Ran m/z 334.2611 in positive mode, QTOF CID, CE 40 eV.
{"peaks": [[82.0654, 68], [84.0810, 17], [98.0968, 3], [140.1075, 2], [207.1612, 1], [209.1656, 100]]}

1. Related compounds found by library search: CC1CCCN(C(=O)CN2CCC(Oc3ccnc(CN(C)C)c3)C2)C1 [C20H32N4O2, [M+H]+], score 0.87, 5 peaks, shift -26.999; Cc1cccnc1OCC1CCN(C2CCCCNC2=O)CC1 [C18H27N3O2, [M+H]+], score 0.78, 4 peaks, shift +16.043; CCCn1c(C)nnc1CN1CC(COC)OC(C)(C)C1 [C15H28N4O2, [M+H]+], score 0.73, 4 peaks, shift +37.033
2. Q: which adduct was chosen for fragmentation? [M+H]+
3. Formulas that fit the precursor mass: C15H32FN5O2 (-0.5 ppm), C17H36ClN3O (-2.6 ppm), C18H31N5O (+2.9 ppm), C18H39NS2 (+4.3 ppm); 7 CHNOPSFCl formulas within 10 ppm
4. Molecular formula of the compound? C18H31N5O
5. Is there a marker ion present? 84.0810 = tetrahydropyridinium (piperidine type)
6. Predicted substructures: amide; tertiary amine; piperidine; pyrrolidine
7. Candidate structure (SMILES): CC(C)Cn1cnnc1C1CCCN1CC(=O)N1CCCCC1C
8. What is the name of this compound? 1-(2-methylpiperidin-1-yl)-2-{2-[4-(2-methylpropyl)-4H-1,2,4-triazol-3-yl]pyrrolidin-1-yl}ethan-1-one
